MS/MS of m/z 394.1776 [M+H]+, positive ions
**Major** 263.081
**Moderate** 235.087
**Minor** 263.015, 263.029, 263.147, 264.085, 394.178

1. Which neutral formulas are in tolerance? C12H24FN9O3S (-0.9 ppm), C16H29Cl2N5O2 (+1.3 ppm), C22H23N3O4 (+3.7 ppm), C17H29F2N3OS2 (-4.3 ppm); 46 CHNOPSFCl formulas within 5 ppm
2. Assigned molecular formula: C22H23N3O4
3. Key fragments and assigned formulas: 263.081 C16H11N2O2+, 235.087 C15H11N2O+
4. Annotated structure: CC(C)CC(NC(=O)Cn1nc(-c2cccc3ccccc23)ccc1=O)C(=O)O
5. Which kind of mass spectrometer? Orbitrap ID-X
6. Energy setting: NCE 15%
